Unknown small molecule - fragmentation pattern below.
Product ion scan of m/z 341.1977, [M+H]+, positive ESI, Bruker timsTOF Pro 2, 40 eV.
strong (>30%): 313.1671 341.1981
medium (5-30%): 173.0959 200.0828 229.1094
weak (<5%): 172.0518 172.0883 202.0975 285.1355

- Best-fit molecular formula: C19H24N4O2
- Suggested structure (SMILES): CCNc1ncnc2cc(C(=O)N3CCOCC4(CCC4)C3)ccc12
